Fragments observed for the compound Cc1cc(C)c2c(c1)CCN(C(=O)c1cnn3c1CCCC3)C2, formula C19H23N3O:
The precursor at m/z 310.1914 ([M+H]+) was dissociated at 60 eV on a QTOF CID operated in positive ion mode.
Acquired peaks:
strong (>30%): 149.0715 [C8H9N2O+]
medium (5-30%): 94.0656 108.0323 [C5H4N2O+] 121.0401 [C6H5N2O+] 121.0764 [C7H9N2+]
weak (<5%): 80.0500 107.0607 [C6H7N2+] 173.0840 [C11H11NO+]
